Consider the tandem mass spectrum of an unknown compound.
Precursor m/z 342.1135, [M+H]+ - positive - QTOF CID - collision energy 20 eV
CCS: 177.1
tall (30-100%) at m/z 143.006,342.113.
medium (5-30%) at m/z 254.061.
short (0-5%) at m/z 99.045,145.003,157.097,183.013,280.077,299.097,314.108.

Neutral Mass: 341.1055
Precursor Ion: C14H18ClFN5O2+
Fragments: 254.061 C10H10ClFN5+, 143.006 C7H5ClF+
Formula: C14H17ClFN5O2
Rdbe: 8
Groups: benzene ring, aryl fluoride, aryl chloride
Smiles: n1nnn(Cc2ccc(F)c(Cl)c2)c1N(C)CC1COCCO1
